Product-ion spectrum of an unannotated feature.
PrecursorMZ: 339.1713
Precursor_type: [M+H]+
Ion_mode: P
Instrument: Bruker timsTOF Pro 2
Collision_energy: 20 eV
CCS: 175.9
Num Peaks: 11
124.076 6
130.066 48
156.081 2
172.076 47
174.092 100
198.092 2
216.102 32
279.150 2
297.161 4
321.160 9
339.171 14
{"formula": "C20H22N2O3", "rdbe": "11", "smiles": "CC(=O)N1CC(CCC(=O)Nc2cc(C)ccc2O)c2ccccc21", "name": "3-(1-acetyl-2,3-dihydro-1H-indol-3-yl)-N-(2-hydroxy-5-methylphenyl)propanamide"}
